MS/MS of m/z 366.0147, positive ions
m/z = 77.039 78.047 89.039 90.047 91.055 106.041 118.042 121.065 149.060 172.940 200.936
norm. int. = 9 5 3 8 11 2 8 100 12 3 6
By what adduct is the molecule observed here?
[M+H]+
Proposed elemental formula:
C16H13BrFNO3
Substructure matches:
ester, amide, methoxy, benzene ring, aryl fluoride, aryl bromide
In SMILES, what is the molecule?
COC(=O)c1ccc(CNC(=O)c2ccc(F)cc2Br)cc1
What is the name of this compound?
methyl 4-{[(2-bromo-4-fluorophenyl)formamido]methyl}benzoate
Instrument:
Bruker timsTOF Pro 2
CE:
60 eV
CCS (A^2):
175.8
